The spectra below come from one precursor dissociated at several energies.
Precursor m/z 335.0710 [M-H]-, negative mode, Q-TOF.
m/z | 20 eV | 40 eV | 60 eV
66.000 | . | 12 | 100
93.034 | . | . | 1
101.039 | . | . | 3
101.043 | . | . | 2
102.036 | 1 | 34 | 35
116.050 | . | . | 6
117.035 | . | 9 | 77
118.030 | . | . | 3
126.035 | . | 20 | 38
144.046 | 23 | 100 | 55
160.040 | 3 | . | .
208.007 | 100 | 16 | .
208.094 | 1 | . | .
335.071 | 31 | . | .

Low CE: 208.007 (C9H6NO3S-) most intense. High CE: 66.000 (C3NO-) most intense.
{"formula": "C15H16N2O5S", "smiles": "O=C(O)C1CCCCN1S(=O)(=O)c1ccccc1-c1ccno1"}
